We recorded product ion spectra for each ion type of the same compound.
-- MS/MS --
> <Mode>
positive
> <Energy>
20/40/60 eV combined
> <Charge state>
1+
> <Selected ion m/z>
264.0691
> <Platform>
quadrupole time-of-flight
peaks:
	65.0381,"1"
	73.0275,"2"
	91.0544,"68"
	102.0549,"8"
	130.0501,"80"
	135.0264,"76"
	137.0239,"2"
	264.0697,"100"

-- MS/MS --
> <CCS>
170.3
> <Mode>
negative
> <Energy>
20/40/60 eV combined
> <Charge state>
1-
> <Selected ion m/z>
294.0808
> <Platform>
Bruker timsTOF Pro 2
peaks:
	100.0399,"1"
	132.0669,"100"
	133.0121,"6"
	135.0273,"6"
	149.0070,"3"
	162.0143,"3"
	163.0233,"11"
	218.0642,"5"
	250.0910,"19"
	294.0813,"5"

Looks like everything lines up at 295.0880 from 264.0691 as [M+H-CH3OH]+, 295.0881 from 294.0808 as [M-H]- neutral.
{"formula": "C14H17NO4S", "fragments": "from the [M-H]- precursor, 250.0910 C13H16NO2S-; 163.0233 C9H7OS-; 135.0273 C8H7S-; 133.0121 C8H5S-; 132.0669 C5H10NO3-", "smiles": "C1Sc2ccccc2C1C(=O)N(CCOC)CC(=O)O"}
